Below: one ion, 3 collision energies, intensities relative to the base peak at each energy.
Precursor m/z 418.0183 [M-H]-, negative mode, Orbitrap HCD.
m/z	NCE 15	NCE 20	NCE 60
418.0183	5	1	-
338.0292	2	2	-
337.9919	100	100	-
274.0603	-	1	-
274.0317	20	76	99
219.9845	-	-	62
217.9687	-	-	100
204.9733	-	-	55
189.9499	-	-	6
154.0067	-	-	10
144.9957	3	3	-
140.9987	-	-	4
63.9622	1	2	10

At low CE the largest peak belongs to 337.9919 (C11H13ClNO5S2-); by high CE, 217.9687 (C7H5ClNO3S-) is largest.
What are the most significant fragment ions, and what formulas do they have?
337.9919 C11H13ClNO5S2-, 274.0317 C11H13ClNO3S-, 219.9845 C7H7ClNO3S-, 217.9687 C7H5ClNO3S-, 204.9733 C7H6ClO3S-
Provide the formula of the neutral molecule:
C16H18ClNO6S2
Tentative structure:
C1(S(=O)(=O)Cc2ccco2)CCN(S(=O)(=O)c2ccc(OC)c(Cl)c2)C1
